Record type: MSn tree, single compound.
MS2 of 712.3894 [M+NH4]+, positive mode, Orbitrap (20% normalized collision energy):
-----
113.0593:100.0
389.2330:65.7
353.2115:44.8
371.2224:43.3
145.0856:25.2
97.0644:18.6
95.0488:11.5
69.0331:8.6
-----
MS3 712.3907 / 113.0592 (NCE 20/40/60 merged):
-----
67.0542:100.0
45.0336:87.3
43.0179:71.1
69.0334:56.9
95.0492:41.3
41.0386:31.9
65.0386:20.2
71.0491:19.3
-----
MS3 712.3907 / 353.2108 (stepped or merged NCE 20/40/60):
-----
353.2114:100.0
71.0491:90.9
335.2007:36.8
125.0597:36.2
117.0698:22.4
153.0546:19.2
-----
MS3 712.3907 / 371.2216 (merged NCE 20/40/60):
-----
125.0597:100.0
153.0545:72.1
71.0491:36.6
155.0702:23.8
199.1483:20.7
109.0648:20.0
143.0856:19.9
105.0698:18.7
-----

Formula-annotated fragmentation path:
C36H58NO13+, minus C30H49NO11 gives C6H9O2+
C36H58NO13+, minus C13H29NO10 gives C23H29O3+
C36H58NO13+, minus C13H27NO9 gives C23H31O4+
formula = C36H54O13
class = Steroid lactones
name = Boivinide c
smiles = COC1CC(OC2CCC3(C=O)C(CCC4C3CCC3(C)C(C5=CC(=O)OC5)CCC43O)C2)OC(C)C1OC1OC(CO)C(O)C(O)C1O
